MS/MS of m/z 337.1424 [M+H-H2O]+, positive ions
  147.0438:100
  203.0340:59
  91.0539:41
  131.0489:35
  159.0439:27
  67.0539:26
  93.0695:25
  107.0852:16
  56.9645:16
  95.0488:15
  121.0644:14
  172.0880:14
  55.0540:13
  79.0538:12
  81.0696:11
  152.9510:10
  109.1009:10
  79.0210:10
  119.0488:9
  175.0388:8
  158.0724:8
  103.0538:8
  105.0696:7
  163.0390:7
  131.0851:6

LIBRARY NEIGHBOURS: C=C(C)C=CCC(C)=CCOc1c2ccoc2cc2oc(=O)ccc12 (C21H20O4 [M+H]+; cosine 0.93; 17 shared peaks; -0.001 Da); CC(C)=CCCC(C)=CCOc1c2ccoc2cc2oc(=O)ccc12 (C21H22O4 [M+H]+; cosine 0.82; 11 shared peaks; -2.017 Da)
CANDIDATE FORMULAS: C22H23FOS (+0.9 ppm), C15H31O3PS2 (+1.3 ppm), C11H20F2N6O5 (-1.8 ppm), C21H22O5 (-2.9 ppm), C19H21F3O3 (+4.0 ppm); 36 CHNOPSFCl formulas within 5 ppm
FORMULA: C21H22O5
RDBE: 11
CLASS: Terpene lactones
SMILES: CC(C)=CC(O)CC(C)=CCOc1c2ccoc2cc2oc(=O)ccc12
NAME: Notopterol
INSTRUMENT: Orbitrap ID-X
COLLISION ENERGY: 60% (normalized)
